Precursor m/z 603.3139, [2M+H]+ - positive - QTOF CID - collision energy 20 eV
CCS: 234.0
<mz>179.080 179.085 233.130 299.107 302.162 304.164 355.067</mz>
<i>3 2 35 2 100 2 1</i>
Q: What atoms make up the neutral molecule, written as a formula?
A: C15H19N5O2
Q: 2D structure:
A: CN(CCn1cnnc1)C(=O)c1ccnc(OC2CCC2)c1
